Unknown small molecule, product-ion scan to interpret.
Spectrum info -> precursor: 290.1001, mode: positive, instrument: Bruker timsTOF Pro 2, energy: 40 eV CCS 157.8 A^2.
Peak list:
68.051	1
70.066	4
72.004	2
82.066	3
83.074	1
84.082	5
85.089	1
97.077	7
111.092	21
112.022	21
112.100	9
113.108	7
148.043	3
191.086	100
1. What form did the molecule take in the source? [M+H]+
2. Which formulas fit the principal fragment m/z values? 191.086 C7H15N2O2S+, 112.022 C5H6NS+, 111.092 C6H11N2+
3. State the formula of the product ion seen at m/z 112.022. C5H6NS+
4. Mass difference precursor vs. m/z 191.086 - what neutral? C4H5NS
5. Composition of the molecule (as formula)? C11H19N3O2S2
6. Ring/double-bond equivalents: 4
7. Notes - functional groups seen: tertiary amine; sulfonamide; piperazine; thiazole
8. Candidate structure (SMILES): Cc1csc(CN2CCN(S(C)(=O)=O)C(C)C2)n1
